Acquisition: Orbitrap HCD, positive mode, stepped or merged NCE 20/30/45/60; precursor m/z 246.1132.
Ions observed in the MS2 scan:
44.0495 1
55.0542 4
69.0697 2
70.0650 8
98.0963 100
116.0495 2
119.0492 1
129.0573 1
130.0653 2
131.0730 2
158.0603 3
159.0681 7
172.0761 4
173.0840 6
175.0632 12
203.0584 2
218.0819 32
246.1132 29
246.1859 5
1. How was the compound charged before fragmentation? [M]+
2. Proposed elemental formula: C14H16NO3+
3. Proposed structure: CCOC(=O)C[n+]1cccc2cc(OC)ccc21
4. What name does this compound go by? 1-(2-ethoxy-2-oxoethyl)-6-methoxyquinolinium
